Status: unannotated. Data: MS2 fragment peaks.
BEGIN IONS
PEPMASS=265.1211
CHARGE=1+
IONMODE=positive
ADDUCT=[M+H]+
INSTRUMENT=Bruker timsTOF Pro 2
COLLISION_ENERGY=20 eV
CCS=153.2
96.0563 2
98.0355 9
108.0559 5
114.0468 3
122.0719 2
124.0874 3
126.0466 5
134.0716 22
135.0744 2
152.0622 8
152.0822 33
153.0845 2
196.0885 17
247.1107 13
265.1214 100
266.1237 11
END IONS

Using [M+H]+, the arithmetic 265.1211 - 1.0073 gives 264.1138 Da for M.
Mass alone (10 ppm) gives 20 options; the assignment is C11H13FN6O, error +1.3 ppm, RDBE 8.
My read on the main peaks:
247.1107 C11H12FN6+, loss of water (H2O)
196.0885 C9H11FN3O+, loss of C2H3N3
152.0822 C7H10N3O+, loss of C4H4FN3
152.0622 C7H7FN3+, loss of C4H7N3O
134.0716 C7H8N3+, loss of C4H6FN3O
126.0466 C5H5FN3+, loss of C6H9N3O
124.0874 C6H10N3+, loss of C5H4FN3O
108.0559 C5H6N3+, loss of C6H8FN3O
98.0355 C3H4N3O+, loss of C8H10FN3
Substructure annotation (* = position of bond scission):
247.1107 *C(CCC(*)c1ncn[nH]1)CNc1ncc(F)cn1
196.0885 *C1CCC(CNc2ncc(F)cn2)O1
152.0822 *CC1CCC(c2ncn[nH]2)O1
152.0622 *CC(*)CNc1ncc(F)cn1
Conclusion: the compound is Fc1cnc(NCC2CCC(c3ncn[nH]3)O2)nc1, formula C11H13FN6O.
